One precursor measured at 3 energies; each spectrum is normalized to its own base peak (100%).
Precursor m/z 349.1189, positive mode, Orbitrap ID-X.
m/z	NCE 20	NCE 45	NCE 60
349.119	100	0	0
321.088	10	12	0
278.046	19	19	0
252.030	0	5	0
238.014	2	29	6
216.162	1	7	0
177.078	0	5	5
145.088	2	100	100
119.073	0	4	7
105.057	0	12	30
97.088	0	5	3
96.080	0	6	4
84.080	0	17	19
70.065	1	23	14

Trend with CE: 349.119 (C15H20F3N2O2S+) dominant early, 145.088 (C10H11N+) dominant late.
adduct: [M+H]+
fragments: 321.088 C13H16F3N2O2S+, 278.046 C11H11F3NO2S+, 238.014 C8H7F3NO2S+, 145.088 C10H11N+, 105.057 C7H7N+, 84.080 C5H10N+, 70.065 C4H8N+
formula: C15H19F3N2O2S
smiles: O=S(=O)(c1ccc(N2CCC(N3CCCC3)C2)cc1)C(F)(F)F
